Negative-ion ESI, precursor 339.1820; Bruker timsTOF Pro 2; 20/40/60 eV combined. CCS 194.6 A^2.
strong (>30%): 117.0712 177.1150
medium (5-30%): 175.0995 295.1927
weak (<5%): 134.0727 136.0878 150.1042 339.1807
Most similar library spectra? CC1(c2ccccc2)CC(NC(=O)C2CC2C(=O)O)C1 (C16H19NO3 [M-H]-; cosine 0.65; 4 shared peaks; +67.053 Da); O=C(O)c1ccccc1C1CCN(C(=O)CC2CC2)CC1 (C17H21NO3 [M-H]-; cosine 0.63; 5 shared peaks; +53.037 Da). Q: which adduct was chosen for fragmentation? [M-H]-. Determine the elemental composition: C19H24N4O2. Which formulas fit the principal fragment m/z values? 295.1927 C18H23N4-; 177.1150 C9H13N4-; 175.0995 C9H11N4-; 136.0878 C7H10N3-; 117.0712 C9H9-. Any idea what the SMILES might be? O=C(O)C1(c2ccccc2)CCN(Cc2nnc3n2CCCCC3)C1.
